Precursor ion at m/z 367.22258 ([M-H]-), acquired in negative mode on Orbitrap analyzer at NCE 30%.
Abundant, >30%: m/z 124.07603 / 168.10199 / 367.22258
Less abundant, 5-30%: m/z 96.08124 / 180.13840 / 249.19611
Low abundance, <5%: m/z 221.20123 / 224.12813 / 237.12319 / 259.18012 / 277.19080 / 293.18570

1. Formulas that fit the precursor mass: C14H33ClN6O3 (-1.1 ppm), C22H37ClS (-1.6 ppm), C18H35F2O3P (+1.8 ppm), C19H32N2O5 (-3.4 ppm); 19 CHNOPSFCl formulas within 5 ppm
2. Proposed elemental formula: C19H32N2O5
3. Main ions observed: 249.19611 C15H25N2O-; 237.12319 C12H17N2O3-; 224.12813 C12H18NO3-; 180.13840 C11H18NO-; 168.10199 C9H14NO2-; 124.07603 C7H10NO-; 96.08124 C6H10N-
4. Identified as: Perindopril
5. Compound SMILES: CCCC(NC(C)C(=O)N1C(C(=O)O)CC2CCCCC21)C(=O)OCC
